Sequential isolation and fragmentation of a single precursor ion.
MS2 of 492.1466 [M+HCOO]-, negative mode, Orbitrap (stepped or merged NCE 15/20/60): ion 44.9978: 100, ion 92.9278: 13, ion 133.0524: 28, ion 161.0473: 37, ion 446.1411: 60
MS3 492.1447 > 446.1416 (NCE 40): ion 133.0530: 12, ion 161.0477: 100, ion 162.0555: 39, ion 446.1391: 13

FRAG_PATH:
C24H28Cl2N3O4- -(CH2O2)-> C23H26Cl2N3O2-
1. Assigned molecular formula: C23H27Cl2N3O2
2. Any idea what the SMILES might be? O(CCCCN1CCN(c2cccc(Cl)c2Cl)CC1)c1ccc2c(c1)NC(=O)CC2
3. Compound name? Aripiprazole
